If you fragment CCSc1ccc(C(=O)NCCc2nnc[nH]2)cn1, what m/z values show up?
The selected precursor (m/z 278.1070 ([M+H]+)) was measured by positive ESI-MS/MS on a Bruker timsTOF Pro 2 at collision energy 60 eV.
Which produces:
s > 30 %: 110.0062 [C5H4NS+],82.9955
m 5–30 %: 138.0014 [C6H4NOS+],105.0573,104.0497,77.0390,78.0340 [C5H4N+],68.9788
w ≤ 5 %: 96.0561 [C4H6N3+],111.0143 [C5H5NS+],166.0342 [C8H8NOS+],138.0352,78.0475
Ion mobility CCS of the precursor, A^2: 171.2
